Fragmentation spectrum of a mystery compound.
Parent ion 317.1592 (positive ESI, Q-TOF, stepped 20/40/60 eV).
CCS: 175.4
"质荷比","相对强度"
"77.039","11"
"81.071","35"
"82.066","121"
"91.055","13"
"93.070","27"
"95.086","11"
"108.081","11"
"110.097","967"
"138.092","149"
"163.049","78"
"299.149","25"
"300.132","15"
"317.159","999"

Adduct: [M+H]+
Neutral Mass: 316.1511
Precursor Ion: C14H20F3N4O+
Fragments: 163.049 C6H6F3N2+; 138.092 C8H12NO+; 110.097 C7H12N+; 82.066 C5H8N+; 81.071 C6H9+
Formula: C14H19F3N4O
Rdbe: 6
Groups: amide, secondary amine, pyrrolidine, pyrazole, trifluoromethyl
Smiles: Cn1nc(CNC(=O)C23CCCC2NCC3)cc1C(F)(F)F
